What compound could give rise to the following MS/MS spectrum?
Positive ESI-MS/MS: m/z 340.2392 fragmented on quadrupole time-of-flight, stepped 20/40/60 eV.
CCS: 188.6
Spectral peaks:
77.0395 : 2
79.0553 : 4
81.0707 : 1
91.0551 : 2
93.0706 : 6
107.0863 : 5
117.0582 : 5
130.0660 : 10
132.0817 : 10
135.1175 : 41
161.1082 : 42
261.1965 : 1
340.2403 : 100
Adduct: [M+H]+
Formula: C21H29N3O
Name: N-(adamantan-2-yl)-2-[2-(pyridin-3-yl)pyrrolidin-1-yl]acetamide
Smiles: c1ncccc1C1CCCN1CC(=O)NC1C2CC3CC(C2)CC1C3
